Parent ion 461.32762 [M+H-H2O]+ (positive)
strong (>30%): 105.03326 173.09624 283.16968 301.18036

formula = C28H46O6
fragments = 301.18036 C19H25O3+; 283.16968 C19H23O2+; 105.03326 C7H5O+
rdbe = 6
class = Steroids and steroid derivatives / Bile acids, alcohols and derivatives
smiles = CC(C)C(C)CC(O)C(C)(O)C1CCC2(O)C3=CC(=O)C4CC(O)C(O)CC4(C)C3CCC12C
instrument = Orbitrap ID-X
collision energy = 60% (normalized)
